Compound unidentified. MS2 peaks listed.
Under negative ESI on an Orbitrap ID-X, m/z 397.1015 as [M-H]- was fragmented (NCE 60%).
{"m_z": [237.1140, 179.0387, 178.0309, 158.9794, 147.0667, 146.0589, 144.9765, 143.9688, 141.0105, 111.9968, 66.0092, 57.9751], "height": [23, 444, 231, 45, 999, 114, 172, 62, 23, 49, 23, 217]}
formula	C17H18N8S2
smiles	Cc1cc(C)n2nc(SCc3nnc(SCc4ccccc4)n3N)nc2n1
